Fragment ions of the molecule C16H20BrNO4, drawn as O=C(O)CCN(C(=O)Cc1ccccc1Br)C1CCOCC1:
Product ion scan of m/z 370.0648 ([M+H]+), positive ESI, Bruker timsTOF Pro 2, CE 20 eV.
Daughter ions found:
Abundant (> 30 %) | 168.965 174.113 267.997
Less abundant (5–30 %) | 90.056 114.092 156.103 225.987 286.008 352.055 370.066
Low abundance (≤ 5 %) | 85.065 102.056 228.003 310.046
